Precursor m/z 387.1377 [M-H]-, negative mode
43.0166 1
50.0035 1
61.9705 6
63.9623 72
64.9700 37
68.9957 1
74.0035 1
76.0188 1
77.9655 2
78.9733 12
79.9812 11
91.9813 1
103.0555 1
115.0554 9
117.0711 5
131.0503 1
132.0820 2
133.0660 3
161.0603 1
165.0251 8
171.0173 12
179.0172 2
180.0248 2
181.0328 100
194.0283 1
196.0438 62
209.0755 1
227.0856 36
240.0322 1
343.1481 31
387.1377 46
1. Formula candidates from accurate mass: C23H21ClN4 (-1.3 ppm), C20H24N2O4S (-1.8 ppm), C20H27ClF2OS (+2.7 ppm), C13H29N2O7PS (+4.3 ppm); 65 CHNOPSFCl formulas within 5 ppm
2. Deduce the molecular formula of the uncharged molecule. C20H24N2O4S
3. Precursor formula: C20H23N2O4S-
4. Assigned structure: CN(C)C(CNS(=O)(=O)c1cc(C(=O)O)cc2c1CCC2)c1ccccc1
5. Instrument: Orbitrap ID-X, MSn scans merged into one pseudo-MS2
6. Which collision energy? stepped or merged NCE 20/30/40/60
